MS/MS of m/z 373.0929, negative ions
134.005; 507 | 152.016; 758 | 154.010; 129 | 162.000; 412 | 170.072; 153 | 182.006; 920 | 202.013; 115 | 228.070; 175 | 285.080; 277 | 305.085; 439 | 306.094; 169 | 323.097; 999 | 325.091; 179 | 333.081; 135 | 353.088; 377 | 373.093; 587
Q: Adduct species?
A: [M-H]-
Q: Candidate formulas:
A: C18H13F3N4O2 (+3.0 ppm), C20H19FO4S (+3.7 ppm), C13H19F4N2O4P (-4.5 ppm); 147 CHNOPSFCl formulas within 10 ppm
Q: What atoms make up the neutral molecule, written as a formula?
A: C18H13F3N4O2
Q: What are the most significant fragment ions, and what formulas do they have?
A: 323.097 C17H12FN4O2-, 182.006 C8H2F2NO2-, 152.016 C7H3FNO2-
Q: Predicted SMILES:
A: O=C(Nc1cc(F)cc(OC(F)F)c1)c1cccc(Nc2ncccn2)c1
Q: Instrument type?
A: Bruker timsTOF Pro 2
Q: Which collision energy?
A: 40 eV
Q: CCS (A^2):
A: 190.6
